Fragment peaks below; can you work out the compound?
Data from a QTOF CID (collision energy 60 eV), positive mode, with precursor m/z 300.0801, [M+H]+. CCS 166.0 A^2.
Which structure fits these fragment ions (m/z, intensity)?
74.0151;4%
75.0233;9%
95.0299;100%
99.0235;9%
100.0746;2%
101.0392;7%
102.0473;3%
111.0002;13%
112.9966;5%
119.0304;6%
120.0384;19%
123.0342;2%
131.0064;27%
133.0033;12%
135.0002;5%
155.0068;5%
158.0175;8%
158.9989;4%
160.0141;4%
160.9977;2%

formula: C14H15ClFNO3
groups: carboxylic acid, amide, benzene ring, aryl fluoride, aryl chloride
smiles: C=CCCC(=O)NC(CC(=O)O)c1ccc(Cl)c(F)c1
name: 3-(4-chloro-3-fluorophenyl)-3-(pent-4-enamido)propanoic acid
